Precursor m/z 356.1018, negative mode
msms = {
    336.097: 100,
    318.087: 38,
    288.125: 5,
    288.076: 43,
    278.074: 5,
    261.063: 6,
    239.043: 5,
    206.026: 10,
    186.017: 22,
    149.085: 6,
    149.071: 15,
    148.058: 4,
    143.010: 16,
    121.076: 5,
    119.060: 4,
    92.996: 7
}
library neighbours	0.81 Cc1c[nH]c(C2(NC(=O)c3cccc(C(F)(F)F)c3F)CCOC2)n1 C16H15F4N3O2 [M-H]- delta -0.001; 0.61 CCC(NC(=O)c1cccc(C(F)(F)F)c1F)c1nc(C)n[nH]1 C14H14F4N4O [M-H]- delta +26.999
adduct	[M-H]-
formula	C16H15F4N3O2
groups	amide; benzene ring; imidazole; trifluoromethyl; aryl fluoride
smiles	Cc1c[nH]c(C2(NC(=O)c3cc(C(F)(F)F)ccc3F)CCOC2)n1
instrument	Bruker timsTOF Pro 2
collision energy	stepped 20/40/60 eV
ccs	183.5
